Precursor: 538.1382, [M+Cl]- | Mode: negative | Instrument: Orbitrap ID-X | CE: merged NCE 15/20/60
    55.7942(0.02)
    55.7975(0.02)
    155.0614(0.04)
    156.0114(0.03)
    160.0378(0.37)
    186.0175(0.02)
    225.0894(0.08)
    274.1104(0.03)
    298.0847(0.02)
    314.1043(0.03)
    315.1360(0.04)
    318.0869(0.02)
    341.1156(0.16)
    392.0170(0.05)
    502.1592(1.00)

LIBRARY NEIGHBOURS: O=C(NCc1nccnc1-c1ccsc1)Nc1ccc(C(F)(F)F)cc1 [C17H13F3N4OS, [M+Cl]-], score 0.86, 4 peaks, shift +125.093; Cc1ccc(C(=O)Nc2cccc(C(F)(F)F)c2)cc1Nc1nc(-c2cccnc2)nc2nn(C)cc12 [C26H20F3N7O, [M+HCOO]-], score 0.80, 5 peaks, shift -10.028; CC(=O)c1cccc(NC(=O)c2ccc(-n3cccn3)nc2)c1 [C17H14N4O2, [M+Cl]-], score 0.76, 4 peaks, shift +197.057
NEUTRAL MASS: 503.1681
CANDIDATE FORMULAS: C26H20F3N7O (+1.3 ppm), C20H27F6N3O3S (+2.1 ppm), C17H32Cl2F5N5S (+2.5 ppm); 177 CHNOPSFCl formulas within 5 ppm
FORMULA: C26H20F3N7O
GROUPS: amide; aniline nitrogen; benzene ring; pyridine; pyrazole; pyrimidine; trifluoromethyl
SMILES: Cc1ccc(C(=O)Nc2cccc(C(F)(F)F)c2)cc1Nc1nc(-c2cccnc2)nc2c1cnn2C
NAME: NVP-BHG712
